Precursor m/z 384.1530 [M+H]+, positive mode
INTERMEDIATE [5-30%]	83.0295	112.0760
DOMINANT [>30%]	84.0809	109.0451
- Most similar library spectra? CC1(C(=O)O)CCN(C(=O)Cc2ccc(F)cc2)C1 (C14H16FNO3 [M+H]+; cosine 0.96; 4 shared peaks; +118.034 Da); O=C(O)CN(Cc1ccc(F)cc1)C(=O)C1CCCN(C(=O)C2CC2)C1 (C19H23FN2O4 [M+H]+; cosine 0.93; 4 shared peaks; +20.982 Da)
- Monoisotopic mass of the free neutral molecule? 383.1445
- Candidate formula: C21H19F2N3O2
- Identify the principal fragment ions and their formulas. 112.0760 C6H10NO+; 109.0451 C7H6F+; 84.0809 C5H10N+
- Diagnostic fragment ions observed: 109.0451 = fluorobenzyl, 84.0809 = tetrahydropyridinium (piperidine type)
- Structural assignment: c1cc(-c2noc(C3CCCN(C(=O)Cc4ccccc4F)C3)n2)ccc1F
- MS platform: Bruker timsTOF Pro 2
- CE: 60 eV
- CCS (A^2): 178.4
